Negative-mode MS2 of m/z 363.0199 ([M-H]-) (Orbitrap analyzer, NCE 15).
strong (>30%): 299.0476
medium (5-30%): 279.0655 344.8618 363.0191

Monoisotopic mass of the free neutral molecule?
364.0279
Precursor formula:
C12H19Cl4N2O2-
Key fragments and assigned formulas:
299.0476 C11H18Cl3N2O-, 279.0655 C11H17Cl2N2O2-
Which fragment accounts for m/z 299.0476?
C11H18Cl3N2O-
Loss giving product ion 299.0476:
CHClO
What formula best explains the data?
C12H20Cl4N2O2
Sum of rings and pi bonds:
2
Chemical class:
Carboxylic acid derivatives
What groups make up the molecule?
amide, long alkyl chain
SMILES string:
ClC(Cl)C(=O)NCCCCCCCCNC(=O)C(Cl)Cl
